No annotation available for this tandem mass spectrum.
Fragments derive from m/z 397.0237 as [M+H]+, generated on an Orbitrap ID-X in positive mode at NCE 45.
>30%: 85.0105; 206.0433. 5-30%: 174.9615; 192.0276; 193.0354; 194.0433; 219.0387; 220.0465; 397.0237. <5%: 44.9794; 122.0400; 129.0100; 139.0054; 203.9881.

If [M+H]+ is correct, the neutral compound is 397.0237 - 1.0073 = 396.0164 Da.
Formula: C17H14ClFN2O2S2, -1.3 ppm, RDBE 11 (one of 124 candidates at 5 ppm).
Key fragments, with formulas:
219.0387 C11H8FN2S+, loss of C6H7ClO2S
206.0433 C11H9FNS+, loss of C6H6ClNO2S
194.0433 C10H9FNS+, loss of C7H6ClNO2S
192.0276 C10H7FNS+, loss of C7H8ClNO2S
174.9615 C6H4ClO2S+, loss of C11H11FN2S
Rough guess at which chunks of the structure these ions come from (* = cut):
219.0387 *NCCc1csc(-c2ccc(F)cc2)n1
206.0433 *CCc1csc(-c2ccc(F)cc2)n1
194.0433 *Cc1csc(-c2ccc(F)cc2)n1
192.0276 *Cc1csc(-c2ccc(F)cc2)n1
It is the C17H14ClFN2O2S2 compound drawn as O=S(=O)(NCCc1csc(-c2ccc(F)cc2)n1)c1cccc(Cl)c1.
